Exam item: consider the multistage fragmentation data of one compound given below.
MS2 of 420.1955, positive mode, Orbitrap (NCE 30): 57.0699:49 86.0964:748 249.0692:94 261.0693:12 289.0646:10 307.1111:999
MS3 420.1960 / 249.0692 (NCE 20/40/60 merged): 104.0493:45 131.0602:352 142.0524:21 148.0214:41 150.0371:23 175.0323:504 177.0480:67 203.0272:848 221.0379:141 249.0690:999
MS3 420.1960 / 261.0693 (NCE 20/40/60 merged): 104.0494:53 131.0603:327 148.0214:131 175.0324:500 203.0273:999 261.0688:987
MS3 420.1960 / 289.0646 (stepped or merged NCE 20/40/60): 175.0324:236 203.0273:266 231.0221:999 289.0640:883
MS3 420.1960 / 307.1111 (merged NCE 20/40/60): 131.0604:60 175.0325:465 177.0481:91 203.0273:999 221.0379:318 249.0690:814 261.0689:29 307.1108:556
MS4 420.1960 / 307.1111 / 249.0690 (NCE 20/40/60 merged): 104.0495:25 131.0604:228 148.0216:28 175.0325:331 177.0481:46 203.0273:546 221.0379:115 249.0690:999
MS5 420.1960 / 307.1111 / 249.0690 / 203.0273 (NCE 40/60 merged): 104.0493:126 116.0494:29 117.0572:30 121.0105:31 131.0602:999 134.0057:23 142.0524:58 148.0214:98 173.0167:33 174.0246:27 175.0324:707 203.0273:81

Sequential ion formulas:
C21H30N3O4S+, minus C9H17NO2 gives C12H13N2O2S+
C21H30N3O4S+, minus C8H17NO2 gives C13H13N2O2S+
C21H30N3O4S+, minus C7H17NO gives C14H13N2O3S+
C21H30N3O4S+, minus C6H11NO gives C15H19N2O3S+, minus C3H6O gives C12H13N2O2S+, minus C2H6O gives C10H7N2OS+
Q: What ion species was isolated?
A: [M+H]+
Q: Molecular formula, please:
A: C21H29N3O4S
Q: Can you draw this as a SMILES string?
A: CCOC(=O)c1sc2nc3c(cc2c1NC(=O)CNCC(C)C)COC(C)(C)C3
